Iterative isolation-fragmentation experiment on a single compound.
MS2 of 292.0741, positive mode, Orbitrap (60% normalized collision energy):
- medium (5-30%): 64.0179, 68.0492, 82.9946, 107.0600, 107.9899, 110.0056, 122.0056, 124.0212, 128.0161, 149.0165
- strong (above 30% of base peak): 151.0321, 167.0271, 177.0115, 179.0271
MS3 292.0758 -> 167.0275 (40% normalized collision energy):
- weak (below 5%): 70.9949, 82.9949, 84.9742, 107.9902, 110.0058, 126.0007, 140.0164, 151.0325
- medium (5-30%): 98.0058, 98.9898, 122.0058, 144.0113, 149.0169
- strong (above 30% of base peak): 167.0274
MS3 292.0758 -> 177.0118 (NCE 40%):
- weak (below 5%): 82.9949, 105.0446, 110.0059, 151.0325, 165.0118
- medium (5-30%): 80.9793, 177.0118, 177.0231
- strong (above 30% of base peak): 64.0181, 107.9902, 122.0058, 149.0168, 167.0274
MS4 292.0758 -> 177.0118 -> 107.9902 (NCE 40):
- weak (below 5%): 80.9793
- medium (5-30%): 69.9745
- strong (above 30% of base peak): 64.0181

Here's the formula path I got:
C13H14N3O3S+ -(C5H9NO2)-> C8H5N2OS+
{"adduct": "[M+H]+", "formula": "C13H13N3O3S", "name": "1-{3-methyl-[1,2]thiazolo[5,4-b]pyridine-5-carbonyl}pyrrolidine-3-carboxylic acid", "smiles": "C1CN(C(=O)c2cnc3snc(C)c3c2)CC1C(=O)O"}
